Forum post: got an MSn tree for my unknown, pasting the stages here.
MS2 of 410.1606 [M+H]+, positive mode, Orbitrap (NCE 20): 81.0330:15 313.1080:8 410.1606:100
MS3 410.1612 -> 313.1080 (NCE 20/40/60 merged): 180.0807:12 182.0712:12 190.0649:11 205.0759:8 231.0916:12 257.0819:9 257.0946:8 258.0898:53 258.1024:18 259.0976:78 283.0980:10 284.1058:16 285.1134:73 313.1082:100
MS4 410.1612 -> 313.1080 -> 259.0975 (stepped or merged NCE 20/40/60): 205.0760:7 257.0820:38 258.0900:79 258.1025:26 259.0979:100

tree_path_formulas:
C24H20N5O2+ -(C5H7NO)-> C19H13N4O+
{"formula": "C24H19N5O2", "smiles": "O=C(NCc1ccco1)c1cccc(Nc2c(-c3ccccc3)nc3cnccn23)c1", "name": "N-[(FURAN-2-YL)METHYL]-3-({2-PHENYLIMIDAZO[1,2-A]PYRAZIN-3-YL}AMINO)BENZAMIDE"}
